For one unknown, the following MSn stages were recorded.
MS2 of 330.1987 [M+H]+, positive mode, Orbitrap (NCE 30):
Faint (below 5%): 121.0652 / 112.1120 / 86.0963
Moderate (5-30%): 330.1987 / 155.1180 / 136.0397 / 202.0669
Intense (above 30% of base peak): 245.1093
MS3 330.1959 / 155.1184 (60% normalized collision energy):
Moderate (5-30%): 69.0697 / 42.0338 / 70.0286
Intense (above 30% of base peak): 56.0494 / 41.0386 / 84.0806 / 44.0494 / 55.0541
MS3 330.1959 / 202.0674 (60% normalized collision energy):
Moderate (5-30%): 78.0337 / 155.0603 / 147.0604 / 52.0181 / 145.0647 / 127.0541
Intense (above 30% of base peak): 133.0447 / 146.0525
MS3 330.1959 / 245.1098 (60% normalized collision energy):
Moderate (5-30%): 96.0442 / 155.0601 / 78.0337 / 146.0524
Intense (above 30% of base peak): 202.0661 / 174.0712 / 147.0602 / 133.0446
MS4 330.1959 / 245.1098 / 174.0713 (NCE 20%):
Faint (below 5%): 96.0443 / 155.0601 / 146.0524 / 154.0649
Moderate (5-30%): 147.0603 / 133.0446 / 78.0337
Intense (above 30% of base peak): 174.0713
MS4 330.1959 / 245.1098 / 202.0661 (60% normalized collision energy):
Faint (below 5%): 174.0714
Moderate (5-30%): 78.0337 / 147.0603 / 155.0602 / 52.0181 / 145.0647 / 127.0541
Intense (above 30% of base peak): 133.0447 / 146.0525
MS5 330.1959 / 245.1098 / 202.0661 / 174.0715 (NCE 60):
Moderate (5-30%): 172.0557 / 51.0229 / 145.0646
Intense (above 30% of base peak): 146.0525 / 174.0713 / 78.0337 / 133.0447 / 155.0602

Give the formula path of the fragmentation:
C19H25FN3O+, minus C11H10FN gives C8H15N2O+
C19H25FN3O+, minus C7H16N2 gives C12H9FNO+
C19H25FN3O+, minus C5H11N gives C14H14FN2O+, minus C3H5NO gives C11H9FN+
C19H25FN3O+, minus C5H11N gives C14H14FN2O+, minus C2H5N gives C12H9FNO+, minus CO gives C11H9FN+
1. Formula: C19H24FN3O
2. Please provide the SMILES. Cn1cc(-c2ccc(F)cc2)cc1C(=O)NCCN1CCCCC1
3. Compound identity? 4-(4-FLUOROPHENYL)-1-METHYL-N-[2-(PIPERIDIN-1-YL)ETHYL]-1H-PYRROLE-2-CARBOXAMIDE
